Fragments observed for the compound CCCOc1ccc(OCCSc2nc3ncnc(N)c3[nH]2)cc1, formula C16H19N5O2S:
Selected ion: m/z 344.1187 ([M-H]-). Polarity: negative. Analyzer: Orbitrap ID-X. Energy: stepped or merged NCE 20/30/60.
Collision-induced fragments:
[344.1176,12],[192.0339,97],[166.0184,31],[151.0756,45],[134.0465,7],[108.0210,100]
